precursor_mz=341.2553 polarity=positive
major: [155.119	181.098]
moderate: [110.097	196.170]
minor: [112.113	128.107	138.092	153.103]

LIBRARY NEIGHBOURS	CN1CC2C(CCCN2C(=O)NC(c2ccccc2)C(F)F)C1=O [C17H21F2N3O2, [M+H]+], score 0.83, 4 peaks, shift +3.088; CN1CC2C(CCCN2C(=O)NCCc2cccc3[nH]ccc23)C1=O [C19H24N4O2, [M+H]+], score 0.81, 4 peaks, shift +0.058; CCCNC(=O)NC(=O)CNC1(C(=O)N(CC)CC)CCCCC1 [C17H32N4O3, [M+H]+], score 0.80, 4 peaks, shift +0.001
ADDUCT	[M+H]+
NEUTRAL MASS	340.2474
CANDIDATE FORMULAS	C14H33FN4O4 (-1.6 ppm), C17H32N4O3 (+1.7 ppm), C12H33ClN8O (+4.2 ppm), C11H33N8O2P (+4.7 ppm), C17H32F4N2 (-6.3 ppm); 13 CHNOPSFCl formulas within 10 ppm
FORMULA	C17H32N4O3
SMILES	CCNC(=O)NC(=O)CN1CCC(CN2CC(C)OC(C)C2)CC1
NAME	1-(2-{4-[(2,6-dimethylmorpholin-4-yl)methyl]piperidin-1-yl}acetyl)-3-ethylurea
INSTRUMENT	Bruker timsTOF Pro 2
COLLISION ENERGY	40 eV
CCS	185.2
